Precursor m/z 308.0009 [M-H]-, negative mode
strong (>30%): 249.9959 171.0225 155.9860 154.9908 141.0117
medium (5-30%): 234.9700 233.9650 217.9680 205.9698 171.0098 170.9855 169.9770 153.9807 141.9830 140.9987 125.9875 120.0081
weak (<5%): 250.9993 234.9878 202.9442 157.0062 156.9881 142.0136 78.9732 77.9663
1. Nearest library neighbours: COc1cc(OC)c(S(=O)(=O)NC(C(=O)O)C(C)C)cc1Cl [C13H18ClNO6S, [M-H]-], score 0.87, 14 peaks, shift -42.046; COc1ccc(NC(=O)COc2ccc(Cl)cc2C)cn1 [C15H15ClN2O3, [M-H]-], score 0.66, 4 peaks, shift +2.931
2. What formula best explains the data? C10H12ClNO6S
3. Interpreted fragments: 249.9959 C8H9ClNO4S-, 233.9650 C7H5ClNO4S-, 217.9680 C7H5ClNO3S-, 205.9698 C6H5ClNO3S-, 171.0225 C8H8ClO2-, 157.0062 C7H6ClO2-, 154.9908 C7H4ClO2-, 141.0117 C7H6ClO-
4. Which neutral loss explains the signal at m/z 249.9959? C2H2O2
5. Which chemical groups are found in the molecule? carboxylic acid, methoxy, sulfonamide, benzene ring, aryl chloride
6. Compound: 2-(5-chloro-2,4-dimethoxybenzenesulfonamido)acetic acid
7. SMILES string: COc1cc(OC)c(S(=O)(=O)NCC(=O)O)cc1Cl
8. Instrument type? Bruker timsTOF Pro 2
9. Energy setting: 40 eV
10. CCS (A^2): 163.9
